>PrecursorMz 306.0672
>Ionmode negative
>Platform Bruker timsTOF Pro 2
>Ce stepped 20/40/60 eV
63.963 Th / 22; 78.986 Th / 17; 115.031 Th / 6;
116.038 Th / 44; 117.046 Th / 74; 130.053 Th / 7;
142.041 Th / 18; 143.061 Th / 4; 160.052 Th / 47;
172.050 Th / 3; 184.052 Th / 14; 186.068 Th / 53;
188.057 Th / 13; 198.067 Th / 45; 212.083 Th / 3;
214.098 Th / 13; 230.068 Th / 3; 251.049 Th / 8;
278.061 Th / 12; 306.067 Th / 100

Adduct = [M-H]-
Candidate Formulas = C12H13N5O3S (+1.8 ppm), C6H13ClF3N7O2 (-8.7 ppm), C11H18Cl2F3NO (+8.9 ppm); 60 CHNOPSFCl formulas within 10 ppm
Formula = C12H13N5O3S
Fragments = 188.057 C8H6N5O-, 78.986 CH3O2S-, 63.963 O2S-
Smiles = O=C(NC1CCS(=O)(=O)C1)c1cccc(-n2cnnn2)c1
Name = N-(1,1-dioxo-1lambda6-thiolan-3-yl)-3-(1H-1,2,3,4-tetrazol-1-yl)benzamide
